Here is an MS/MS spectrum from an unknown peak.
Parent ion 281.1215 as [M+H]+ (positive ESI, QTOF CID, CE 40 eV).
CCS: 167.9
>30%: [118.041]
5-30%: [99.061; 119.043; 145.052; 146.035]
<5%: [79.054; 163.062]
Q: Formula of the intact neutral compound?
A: C13H14F2N4O
Q: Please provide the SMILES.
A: O=C(NC1CCC(F)(F)CC1)c1ccc2nc[nH]c2n1
Q: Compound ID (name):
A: N-(4,4-difluorocyclohexyl)-3H-imidazo[4,5-b]pyridine-5-carboxamide
